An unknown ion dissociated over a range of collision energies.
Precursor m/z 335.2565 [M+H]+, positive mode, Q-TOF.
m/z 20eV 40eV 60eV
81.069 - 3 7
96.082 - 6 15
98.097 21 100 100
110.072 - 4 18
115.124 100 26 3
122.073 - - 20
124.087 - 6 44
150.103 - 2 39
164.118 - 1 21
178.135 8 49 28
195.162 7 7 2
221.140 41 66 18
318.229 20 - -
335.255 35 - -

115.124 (C6H15N2+) is most intense at low collision energy but is overtaken by 98.097 (C6H12N+) at high collision energy.
Which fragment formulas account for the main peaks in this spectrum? 318.229 C17H28N5O+, 221.140 C11H17N4O+, 178.135 C10H16N3+, 164.118 C9H14N3+, 150.103 C8H12N3+, 124.087 C6H10N3+, 122.073 C6H8N3+, 115.124 C6H15N2+
Composition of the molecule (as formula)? C17H30N6O
What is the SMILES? Cc1cc(N2CCCC(NC(=O)N3CCCCC3CN)C2)n(C)n1
